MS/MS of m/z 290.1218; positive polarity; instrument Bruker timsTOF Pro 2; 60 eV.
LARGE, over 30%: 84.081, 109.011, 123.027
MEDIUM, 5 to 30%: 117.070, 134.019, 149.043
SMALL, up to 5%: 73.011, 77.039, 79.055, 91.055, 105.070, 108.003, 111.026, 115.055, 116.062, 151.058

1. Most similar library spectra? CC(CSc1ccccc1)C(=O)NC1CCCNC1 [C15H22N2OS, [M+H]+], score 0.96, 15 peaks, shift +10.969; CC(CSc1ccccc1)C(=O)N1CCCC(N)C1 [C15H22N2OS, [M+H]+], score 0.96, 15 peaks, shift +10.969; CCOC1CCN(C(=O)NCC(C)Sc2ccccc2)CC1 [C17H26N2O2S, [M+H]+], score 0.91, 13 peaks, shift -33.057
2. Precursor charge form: [M+H-NH3]+
3. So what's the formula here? C16H22N2O2S
4. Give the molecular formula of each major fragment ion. 123.027 C7H7S+; 109.011 C6H5S+; 84.081 C5H10N+
5. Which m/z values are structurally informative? 84.081 = tetrahydropyridinium (piperidine type); 77.039 = phenyl
6. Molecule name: 1-[2-methyl-3-(phenylsulfanyl)propanoyl]piperidine-2-carboxamide
7. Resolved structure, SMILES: CC(CSc1ccccc1)C(=O)N1CCCCC1C(N)=O
